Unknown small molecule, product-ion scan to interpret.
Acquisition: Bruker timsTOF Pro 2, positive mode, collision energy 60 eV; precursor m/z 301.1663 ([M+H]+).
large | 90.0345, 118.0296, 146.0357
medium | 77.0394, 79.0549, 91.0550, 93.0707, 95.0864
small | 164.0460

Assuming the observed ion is [M+H]+, M is 301.1663 - 1.0073 = 300.1590 Da.
Formula: C16H20N4O2, +1.3 ppm, RDBE 9 (one of 26 candidates at 10 ppm).
Peak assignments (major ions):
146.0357 C7H4N3O+, loss of C9H17NO
95.0864 C7H11+, loss of C9H10N4O2
93.0707 C7H9+, loss of C9H12N4O2
91.0550 C7H7+, loss of C9H14N4O2
79.0549 C6H7+, loss of C10H14N4O2
77.0394 C6H5+, loss of C10H16N4O2; phenyl
Product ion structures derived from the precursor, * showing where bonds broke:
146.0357 *C(=O)c1cccc2nn[nH]c12
79.0549 *CC1(*)CCCC1
Solution: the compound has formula C16H20N4O2 and SMILES O=C(NC1CCOC2(CCCC2)C1)c1cccc2nn[nH]c12.
